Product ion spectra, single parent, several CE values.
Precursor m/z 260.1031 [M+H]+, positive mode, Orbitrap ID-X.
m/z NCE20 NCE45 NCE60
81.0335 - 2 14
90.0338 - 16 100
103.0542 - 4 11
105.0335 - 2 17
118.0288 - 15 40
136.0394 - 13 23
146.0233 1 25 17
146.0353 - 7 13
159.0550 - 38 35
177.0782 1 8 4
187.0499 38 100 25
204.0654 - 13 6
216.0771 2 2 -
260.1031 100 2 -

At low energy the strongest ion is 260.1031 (C13H14N3O3+), but at high energy 90.0338 (C6H4N+) outgrows it.
{"formula": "C13H13N3O3", "smiles": "c1ccc(C(=O)N2CC(O)C2)cc1-c1nnc(C)o1"}
